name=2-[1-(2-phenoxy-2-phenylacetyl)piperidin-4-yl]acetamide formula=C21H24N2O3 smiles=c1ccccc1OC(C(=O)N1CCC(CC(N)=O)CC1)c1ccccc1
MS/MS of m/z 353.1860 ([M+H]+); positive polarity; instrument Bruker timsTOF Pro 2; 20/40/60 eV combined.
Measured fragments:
intense, above 30% of base peak: 231.150 | moderate, 5-30%: 91.055 / 126.092 / 259.145 | faint, below 5%: 81.071 / 82.066 / 141.103
Ion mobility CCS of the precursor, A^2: 260.4
